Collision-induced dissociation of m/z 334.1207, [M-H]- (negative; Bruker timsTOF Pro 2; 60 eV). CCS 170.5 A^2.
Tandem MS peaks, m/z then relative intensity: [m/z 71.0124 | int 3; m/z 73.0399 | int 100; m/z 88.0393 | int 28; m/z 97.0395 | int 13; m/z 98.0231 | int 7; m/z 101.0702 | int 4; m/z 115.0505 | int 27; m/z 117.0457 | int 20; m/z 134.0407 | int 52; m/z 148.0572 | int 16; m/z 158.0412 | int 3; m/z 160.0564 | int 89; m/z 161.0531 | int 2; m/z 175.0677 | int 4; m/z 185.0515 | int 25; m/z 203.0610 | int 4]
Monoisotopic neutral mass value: 335.1281. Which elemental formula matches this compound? C16H18FN3O4. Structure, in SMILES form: CC(=O)NC(Cc1c[nH]c2cc(F)ccc12)C(=O)NCCC(=O)O.
